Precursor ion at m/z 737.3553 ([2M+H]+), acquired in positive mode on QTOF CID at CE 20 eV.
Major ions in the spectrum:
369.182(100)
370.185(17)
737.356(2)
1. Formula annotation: C21H24N2O4
